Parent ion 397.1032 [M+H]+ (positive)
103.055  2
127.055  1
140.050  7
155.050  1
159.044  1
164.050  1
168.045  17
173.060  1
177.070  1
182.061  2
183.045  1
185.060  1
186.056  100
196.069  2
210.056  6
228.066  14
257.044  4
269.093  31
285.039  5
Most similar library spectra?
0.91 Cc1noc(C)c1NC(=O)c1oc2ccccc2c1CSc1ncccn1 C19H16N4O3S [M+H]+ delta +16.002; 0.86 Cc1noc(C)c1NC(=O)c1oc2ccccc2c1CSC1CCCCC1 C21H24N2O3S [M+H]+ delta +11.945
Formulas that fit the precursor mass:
C21H12N6O3 (-2.9 ppm), C21H17FN2O3S (+3.9 ppm), C21H20ClF3S (+8.3 ppm), C14H20F3N4O2PS (-9.5 ppm); 206 CHNOPSFCl formulas within 10 ppm
Molecular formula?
C21H17FN2O3S
Can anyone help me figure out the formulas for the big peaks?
285.039 C16H10FO2S+; 269.093 C15H13N2O3+; 257.044 C15H10FOS+
What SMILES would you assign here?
Cc1noc(C)c1NC(=O)c1oc2ccccc2c1CSc1ccccc1F
Which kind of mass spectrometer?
Bruker timsTOF Pro 2
Energy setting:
stepped 20/40/60 eV
CCS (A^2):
190.9
